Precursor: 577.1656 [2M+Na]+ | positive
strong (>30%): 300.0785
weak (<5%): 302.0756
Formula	C13H15N3O2S
Precursor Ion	C26H30N6NaO4S2+
Instrument	Bruker timsTOF Pro 2
Collision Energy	20/40/60 eV combined
Ccs	232.8
